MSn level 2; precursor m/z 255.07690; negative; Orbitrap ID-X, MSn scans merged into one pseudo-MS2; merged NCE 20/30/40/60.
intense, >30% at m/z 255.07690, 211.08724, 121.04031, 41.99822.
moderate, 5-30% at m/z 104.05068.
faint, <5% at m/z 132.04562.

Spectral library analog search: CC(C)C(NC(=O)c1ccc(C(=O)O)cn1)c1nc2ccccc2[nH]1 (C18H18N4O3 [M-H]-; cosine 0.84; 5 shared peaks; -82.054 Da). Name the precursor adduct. [M-H]-. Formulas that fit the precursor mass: C11H16ClF3O (0.0 ppm), C9H13ClN6O (+0.9 ppm), C12H14F2N2S (-1.6 ppm), C14H12N2O3 (-2.4 ppm), C9H12F4N2O2 (+2.7 ppm); 11 CHNOPSFCl formulas within 5 ppm. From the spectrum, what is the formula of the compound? C14H12N2O3. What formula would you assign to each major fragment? 211.08724 C13H11N2O-; 132.04562 C8H6NO-; 121.04031 C6H5N2O-; 104.05068 C7H6N-; 41.99822 CNO-. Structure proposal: O=C(O)c1cccc(CNC(=O)c2ccccn2)c1.
